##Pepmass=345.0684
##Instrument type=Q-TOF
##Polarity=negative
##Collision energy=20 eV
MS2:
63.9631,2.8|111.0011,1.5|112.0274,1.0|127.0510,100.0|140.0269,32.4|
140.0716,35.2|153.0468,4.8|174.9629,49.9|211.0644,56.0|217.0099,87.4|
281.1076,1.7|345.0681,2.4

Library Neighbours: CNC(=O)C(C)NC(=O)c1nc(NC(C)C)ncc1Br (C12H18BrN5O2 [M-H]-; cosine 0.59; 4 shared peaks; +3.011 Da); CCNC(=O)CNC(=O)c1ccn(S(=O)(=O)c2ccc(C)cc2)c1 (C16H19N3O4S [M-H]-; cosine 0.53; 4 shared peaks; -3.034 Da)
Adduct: [M-H]-
Neutral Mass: 346.0754
Formula: C14H19ClN2O4S
Precursor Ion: C14H18ClN2O4S-
Smiles: CNC(=O)C(C)NC(=O)C(C)(C)S(=O)(=O)c1ccc(Cl)cc1
